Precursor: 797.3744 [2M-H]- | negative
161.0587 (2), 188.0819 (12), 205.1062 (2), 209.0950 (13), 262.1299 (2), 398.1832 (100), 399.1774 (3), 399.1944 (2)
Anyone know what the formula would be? C20H25N5O4
Which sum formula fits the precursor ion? C40H49N10O8-
SMILES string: c1cc(OC)c(OC)cc1CNC(=O)NCc1c(C)nc2c(c1C)c(=O)[nH]n2C
MS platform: Bruker timsTOF Pro 2
Energy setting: stepped 20/40/60 eV
CCS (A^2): 268.2
